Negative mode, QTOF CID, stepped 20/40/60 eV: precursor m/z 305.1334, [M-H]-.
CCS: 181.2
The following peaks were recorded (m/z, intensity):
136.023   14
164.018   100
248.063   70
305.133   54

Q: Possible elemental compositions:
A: C16H22N2O2S (+1.6 ppm), C21H19FO (-4.3 ppm), C13H26N2O2S2 (-9.5 ppm); 33 CHNOPSFCl formulas within 10 ppm
Q: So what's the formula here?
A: C16H22N2O2S
Q: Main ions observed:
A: 248.063 C12H12N2O2S-, 164.018 C8H6NOS-, 136.023 C7H6NS-
Q: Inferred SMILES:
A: Cc1cc(SC(C)(C)C)ccc1NC(=O)C1CCC(=O)N1
